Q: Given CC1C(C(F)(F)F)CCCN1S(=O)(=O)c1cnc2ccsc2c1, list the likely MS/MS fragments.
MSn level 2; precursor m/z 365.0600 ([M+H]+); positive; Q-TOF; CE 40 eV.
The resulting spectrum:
124.0223=10
134.0070=2
135.0146=29
136.0223=83
151.0094=14
152.0172=29
166.0846=100 (C7H11F3N+)
199.9845=17 (C7H6NO2S2+)
365.0609=4 (C14H16F3N2O2S2+)
